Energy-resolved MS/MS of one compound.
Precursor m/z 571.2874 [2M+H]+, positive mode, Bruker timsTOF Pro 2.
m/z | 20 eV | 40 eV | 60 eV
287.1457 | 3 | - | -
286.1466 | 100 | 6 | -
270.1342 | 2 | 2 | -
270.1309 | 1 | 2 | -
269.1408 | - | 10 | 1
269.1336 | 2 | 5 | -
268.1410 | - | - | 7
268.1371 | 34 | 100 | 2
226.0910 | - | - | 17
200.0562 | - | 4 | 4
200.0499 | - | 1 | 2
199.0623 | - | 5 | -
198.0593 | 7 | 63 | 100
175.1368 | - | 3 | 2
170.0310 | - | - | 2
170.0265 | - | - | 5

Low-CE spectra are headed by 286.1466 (C14H24NO3S+); high-CE spectra are headed by 198.0593 (C9H12NO2S+).
MolecularFormula: C14H23NO3S
Write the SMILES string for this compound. C(C)S(=O)(=O)c1ccc(NCC(C)(O)C(C)C)cc1
